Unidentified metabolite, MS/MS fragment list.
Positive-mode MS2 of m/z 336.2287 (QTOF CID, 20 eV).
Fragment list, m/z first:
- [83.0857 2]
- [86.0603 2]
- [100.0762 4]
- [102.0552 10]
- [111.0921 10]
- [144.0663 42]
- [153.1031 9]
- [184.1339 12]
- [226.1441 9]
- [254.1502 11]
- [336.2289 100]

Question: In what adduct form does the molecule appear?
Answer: [M+H]+
Question: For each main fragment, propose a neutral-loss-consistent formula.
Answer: 254.1502 C12H20N3O3+; 184.1339 C10H18NO2+; 144.0663 C6H10NO3+; 111.0921 C6H11N2+; 102.0552 C4H8NO2+
Question: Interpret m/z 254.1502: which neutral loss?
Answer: C6H10
Question: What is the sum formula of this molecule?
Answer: C18H29N3O3
Question: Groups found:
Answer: amide; morpholine; pyrazole
Question: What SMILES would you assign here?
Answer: Cc1nn(C)c(C)c1C1COCCN1C(=O)COC1CCCCC1
